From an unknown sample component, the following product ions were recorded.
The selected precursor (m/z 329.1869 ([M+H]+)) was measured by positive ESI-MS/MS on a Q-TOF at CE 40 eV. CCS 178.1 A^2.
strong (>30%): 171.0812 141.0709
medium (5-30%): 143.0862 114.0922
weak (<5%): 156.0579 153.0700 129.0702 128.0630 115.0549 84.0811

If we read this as [M+H]+, the neutral should be 329.1869 - 1.0073 = 328.1796 Da.
Mass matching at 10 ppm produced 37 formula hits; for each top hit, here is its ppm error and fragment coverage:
C10H26FN6O3P +2.5 ppm, 96%
C19H24N2O3 +2.8 ppm, 100%
C9H22F2N8O3 +4.1 ppm, 96%
C17H21FN6 -4.7 ppm, 93%
Selected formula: C19H24N2O3 (error +2.8 ppm, RDBE 9).
Fragment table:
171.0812 C12H11O+, loss of C7H14N2O2
143.0862 C11H11+, loss of C8H14N2O3
141.0709 C11H9+, loss of C8H16N2O3
115.0549 C9H7+, loss of C10H18N2O3
114.0922 C6H12NO+, loss of C13H13NO2
Fragment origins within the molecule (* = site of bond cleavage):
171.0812 *Cc1c(OC)ccc2ccccc12
143.0862 *Cc1c(*)ccc2ccccc12
141.0709 *Cc1c(*)ccc2ccccc12
114.0922 *C1CN(CC)CCO1
Record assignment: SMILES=CCN1CCOC(C(=O)NCc2c(OC)ccc3ccccc23)C1; formula=C19H24N2O3
